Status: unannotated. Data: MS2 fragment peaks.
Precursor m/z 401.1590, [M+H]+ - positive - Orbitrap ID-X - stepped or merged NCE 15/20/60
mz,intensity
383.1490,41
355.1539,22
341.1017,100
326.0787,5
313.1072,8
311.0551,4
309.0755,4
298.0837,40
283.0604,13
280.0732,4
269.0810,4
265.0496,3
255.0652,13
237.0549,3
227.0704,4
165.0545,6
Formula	C22H24O7
Smiles	COC1=C(OC)C(=O)C23C(=C1)CC(C)C2(C)C(O)c1cc2c(c(OC)c13)OCO2
Name	Heteroclitin G
